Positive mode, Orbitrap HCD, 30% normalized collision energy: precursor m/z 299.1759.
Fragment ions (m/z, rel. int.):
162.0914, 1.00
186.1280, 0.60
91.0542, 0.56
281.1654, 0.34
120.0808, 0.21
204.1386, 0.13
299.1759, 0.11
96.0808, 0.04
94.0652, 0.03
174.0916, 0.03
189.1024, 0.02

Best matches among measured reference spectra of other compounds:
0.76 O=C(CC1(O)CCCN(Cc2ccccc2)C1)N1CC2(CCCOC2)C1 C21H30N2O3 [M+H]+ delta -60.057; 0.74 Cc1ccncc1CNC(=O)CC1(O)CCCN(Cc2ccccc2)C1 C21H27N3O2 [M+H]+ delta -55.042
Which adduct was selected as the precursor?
[M+H]+
Candidate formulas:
C18H22N2O2 (+1.7 ppm), C16H27O3P (-3.9 ppm), C13H23ClN6 (+4.5 ppm); 14 CHNOPSFCl formulas within 5 ppm
Which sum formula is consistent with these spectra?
C18H22N2O2
Precursor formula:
C18H23N2O2+
Unsaturation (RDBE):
9
Can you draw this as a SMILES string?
O=c1ccccn1CC1(O)CCN(Cc2ccccc2)CC1
